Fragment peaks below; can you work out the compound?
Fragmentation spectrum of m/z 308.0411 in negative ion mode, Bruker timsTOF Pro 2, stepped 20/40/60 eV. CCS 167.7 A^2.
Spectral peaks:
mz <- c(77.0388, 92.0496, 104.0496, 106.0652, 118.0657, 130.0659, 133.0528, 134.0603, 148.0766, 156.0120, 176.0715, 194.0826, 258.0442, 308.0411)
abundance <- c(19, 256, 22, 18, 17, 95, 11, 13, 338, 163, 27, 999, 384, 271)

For [M-H]- the neutral molecule weighs 308.0411 + 1.0073 = 309.0484.
Accurate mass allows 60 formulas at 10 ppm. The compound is C11H13F2NO5S (+0.4 ppm, 5 rings plus double bonds).
Fragment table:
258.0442 C10H12NO5S-, loss of CF2
194.0826 C10H12NO3-, loss of CF2O2S
156.0120 C6H6NO2S-, loss of C5H6F2O3
148.0766 C9H10NO-, loss of C2H2F2O4S
130.0659 C9H8N-, loss of C2H4F2O5S
92.0496 C6H6N-, loss of C5H6F2O5S
Structural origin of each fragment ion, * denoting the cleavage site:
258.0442 *S(=O)(=O)c1ccccc1NCC(C)(O)C(=O)O
194.0826 *c1ccccc1NCC(C)(O)C(=O)O
156.0120 *Nc1ccccc1S(*)(=O)=O
148.0766 *c1ccccc1NCC(*)(C)O
Name: 3-[(2-difluoromethanesulfonylphenyl)amino]-2-hydroxy-2-methylpropanoic acid; Formula: C11H13F2NO5S; SMILES: CC(O)(CNc1ccccc1S(=O)(=O)C(F)F)C(=O)O
